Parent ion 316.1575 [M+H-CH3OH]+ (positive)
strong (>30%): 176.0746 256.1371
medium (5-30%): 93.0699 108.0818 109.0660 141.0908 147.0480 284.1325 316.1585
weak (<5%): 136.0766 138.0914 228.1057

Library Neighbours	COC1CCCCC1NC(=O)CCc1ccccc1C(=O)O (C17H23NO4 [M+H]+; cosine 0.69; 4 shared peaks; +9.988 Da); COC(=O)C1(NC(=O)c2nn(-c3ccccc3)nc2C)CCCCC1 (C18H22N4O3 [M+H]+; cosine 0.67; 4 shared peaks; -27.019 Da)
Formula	C16H29NO5S
Smiles	COC(=O)C1CC12CCN(S(=O)(=O)CC(CC(C)C)OC)CC2
Name	methyl 6-(2-methoxy-4-methylpentanesulfonyl)-6-azaspiro[2.5]octane-1-carboxylate
Instrument	Bruker timsTOF Pro 2
Collision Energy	20 eV
Ccs	175.0
